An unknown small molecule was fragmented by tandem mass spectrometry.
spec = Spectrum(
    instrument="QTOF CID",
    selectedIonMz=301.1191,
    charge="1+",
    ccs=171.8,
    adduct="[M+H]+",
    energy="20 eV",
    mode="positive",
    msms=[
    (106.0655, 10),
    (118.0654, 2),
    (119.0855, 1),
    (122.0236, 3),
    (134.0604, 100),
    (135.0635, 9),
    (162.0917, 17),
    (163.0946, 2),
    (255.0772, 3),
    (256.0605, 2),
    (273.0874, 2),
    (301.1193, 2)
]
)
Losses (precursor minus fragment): C2H6O (ethanol) to 255.0772
Suggest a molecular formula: C16H16N2O4
Connectivity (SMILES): c1cnc(OCC)c(C(=O)OCc2ccc(C(N)=O)cc2)c1
